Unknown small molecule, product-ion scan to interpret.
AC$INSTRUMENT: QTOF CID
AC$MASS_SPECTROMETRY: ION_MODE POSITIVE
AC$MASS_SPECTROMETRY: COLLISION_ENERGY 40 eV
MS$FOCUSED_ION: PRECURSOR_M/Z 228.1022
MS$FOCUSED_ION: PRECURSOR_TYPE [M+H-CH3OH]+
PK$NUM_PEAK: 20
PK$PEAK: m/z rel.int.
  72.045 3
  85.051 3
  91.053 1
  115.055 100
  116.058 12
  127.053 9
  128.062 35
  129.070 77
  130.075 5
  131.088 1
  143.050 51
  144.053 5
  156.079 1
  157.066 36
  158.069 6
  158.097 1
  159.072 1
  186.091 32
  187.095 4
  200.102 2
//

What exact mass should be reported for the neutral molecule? 259.1208. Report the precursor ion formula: C14H14NO2+. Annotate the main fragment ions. 186.091 C12H12NO+, 157.066 C11H9O+, 143.050 C10H7O+, 129.070 C10H9+, 128.062 C10H8+, 127.053 C10H7+, 115.055 C9H7+, 85.051 C4H7NO+. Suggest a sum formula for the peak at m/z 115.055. C9H7+. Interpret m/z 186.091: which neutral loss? C2H2O. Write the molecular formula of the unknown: C15H17NO3. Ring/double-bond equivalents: 8. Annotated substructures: imide, methoxy, benzene ring. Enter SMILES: COCCN1C(=O)CC2(CCc3ccccc32)C1=O. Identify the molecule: 1'-(2-methoxyethyl)-2,3-dihydrospiro[indene-1,3'-pyrrolidine]-2',5'-dione.
